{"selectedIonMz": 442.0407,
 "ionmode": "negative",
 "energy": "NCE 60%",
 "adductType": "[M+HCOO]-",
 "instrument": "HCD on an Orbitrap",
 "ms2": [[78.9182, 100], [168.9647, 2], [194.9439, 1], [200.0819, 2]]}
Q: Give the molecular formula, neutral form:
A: C19H16BrN3O2
Q: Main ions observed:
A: 78.9182 Br-
Q: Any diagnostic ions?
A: 78.9182 = bromide
Q: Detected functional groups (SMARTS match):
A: amide, benzene ring, aryl bromide
Q: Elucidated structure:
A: Cn1nc(-c2ccc(NC(=O)Cc3ccc(Br)cc3)cc2)ccc1=O
